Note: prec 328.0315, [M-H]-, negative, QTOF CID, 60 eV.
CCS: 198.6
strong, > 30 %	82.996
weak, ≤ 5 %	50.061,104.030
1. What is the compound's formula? C13H15NO5S2
2. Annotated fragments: 82.996 C4H3S-
3. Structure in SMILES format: CC(C)N(Cc1ccco1)S(=O)(=O)c1csc(C(=O)O)c1
